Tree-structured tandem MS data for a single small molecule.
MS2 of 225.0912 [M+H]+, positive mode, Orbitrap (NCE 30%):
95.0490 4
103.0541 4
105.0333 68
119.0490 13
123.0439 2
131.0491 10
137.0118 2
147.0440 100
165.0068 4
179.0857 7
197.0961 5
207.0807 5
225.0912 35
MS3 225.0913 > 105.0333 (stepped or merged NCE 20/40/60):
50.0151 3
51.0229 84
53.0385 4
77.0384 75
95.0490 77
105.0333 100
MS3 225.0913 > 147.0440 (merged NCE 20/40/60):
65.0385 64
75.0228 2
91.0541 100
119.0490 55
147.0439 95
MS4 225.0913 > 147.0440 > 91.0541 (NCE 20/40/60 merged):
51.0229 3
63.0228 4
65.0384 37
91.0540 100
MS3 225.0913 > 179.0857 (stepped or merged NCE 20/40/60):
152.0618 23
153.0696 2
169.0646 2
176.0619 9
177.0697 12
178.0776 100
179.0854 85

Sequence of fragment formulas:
C15H13O2+ -(C8H8O)-> C7H5O+
C15H13O2+ -(C6H6)-> C9H7O2+ -(C2O2)-> C7H7+
C15H13O2+ -(CH2O2)-> C14H11+
Formula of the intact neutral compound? C15H12O2. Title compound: 4-Hydroxychalcone. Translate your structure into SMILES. c1cc(O)ccc1C=CC(=O)c1ccccc1.
